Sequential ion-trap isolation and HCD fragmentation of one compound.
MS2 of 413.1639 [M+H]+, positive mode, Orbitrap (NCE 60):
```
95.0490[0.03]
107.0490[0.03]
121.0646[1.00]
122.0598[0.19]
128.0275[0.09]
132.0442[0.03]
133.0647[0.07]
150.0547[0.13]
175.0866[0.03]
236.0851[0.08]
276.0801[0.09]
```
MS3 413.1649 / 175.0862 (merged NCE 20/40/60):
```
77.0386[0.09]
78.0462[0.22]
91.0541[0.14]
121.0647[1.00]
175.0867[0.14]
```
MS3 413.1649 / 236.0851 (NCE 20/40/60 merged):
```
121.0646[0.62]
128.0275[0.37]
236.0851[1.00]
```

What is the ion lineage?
C21H25N4O3S+, minus C10H11NO2 gives C11H14N3OS+
formula: C21H24N4O3S
smiles: CCOc1ccc(NC(=O)CSc2nnc(Cc3ccc(OC)cc3)n2C)cc1
